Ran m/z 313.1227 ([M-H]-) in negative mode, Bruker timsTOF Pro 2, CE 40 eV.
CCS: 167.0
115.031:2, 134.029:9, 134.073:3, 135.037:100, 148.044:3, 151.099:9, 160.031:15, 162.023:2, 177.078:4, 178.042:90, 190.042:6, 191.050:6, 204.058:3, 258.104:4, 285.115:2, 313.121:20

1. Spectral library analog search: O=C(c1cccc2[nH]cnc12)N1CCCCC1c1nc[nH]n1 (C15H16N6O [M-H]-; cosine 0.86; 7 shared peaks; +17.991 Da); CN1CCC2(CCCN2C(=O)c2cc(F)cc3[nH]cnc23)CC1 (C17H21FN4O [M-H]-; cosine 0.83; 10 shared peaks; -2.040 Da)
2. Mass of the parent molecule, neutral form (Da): 314.1291
3. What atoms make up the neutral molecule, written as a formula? C15H15FN6O
4. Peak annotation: 190.042 C9H5FN3O-; 178.042 C8H5FN3O-; 177.078 C8H9N4O-; 160.031 C8H3FN3-; 151.099 C7H11N4-; 135.037 C7H4FN2-; 134.073 C7H8N3-; 134.029 C7H3FN2-
5. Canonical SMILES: O=C(c1cc(F)cc2[nH]cnc12)N1CCCCC1c1nc[nH]n1
